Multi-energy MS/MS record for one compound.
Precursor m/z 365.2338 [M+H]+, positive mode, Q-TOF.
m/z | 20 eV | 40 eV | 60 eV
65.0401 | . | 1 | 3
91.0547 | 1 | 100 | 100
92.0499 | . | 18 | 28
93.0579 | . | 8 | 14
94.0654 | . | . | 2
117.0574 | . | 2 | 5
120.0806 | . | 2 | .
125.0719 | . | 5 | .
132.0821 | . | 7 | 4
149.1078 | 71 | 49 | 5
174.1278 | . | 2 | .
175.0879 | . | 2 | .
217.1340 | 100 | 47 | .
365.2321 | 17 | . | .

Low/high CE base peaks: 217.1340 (C13H17N2O+) / 91.0547 (C7H7+).
FORMULA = C22H28N4O
SMILES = O=C(NC1CCN(Cc2ccccc2)CC1)N(Cc1ccccn1)C1CC1
